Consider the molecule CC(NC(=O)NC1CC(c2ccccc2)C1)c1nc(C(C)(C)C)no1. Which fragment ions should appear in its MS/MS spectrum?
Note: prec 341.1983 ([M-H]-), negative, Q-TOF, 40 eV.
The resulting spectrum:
85.0410; 100
111.0204; 14
111.0446; 20
144.0799; 8
151.0865; 21
211.0427; 7
CCS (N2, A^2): 185.1
